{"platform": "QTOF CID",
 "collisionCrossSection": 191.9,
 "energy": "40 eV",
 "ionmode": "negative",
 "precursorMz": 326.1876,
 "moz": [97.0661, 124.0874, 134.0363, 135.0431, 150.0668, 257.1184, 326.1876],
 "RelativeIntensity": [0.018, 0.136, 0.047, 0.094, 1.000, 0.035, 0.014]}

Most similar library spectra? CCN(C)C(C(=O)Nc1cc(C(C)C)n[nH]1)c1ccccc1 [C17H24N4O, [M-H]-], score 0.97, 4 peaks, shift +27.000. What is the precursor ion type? [M-H]-. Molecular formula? C19H25N3O2. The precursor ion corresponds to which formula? C19H24N3O2-. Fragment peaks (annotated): 150.0668 C7H8N3O-; 134.0363 C6H4N3O-; 124.0874 C6H10N3-. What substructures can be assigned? amide, benzene ring, pyrazole. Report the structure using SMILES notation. CC(C)c1cc(NC(=O)C(OC2CCCC2)c2ccccc2)[nH]n1.
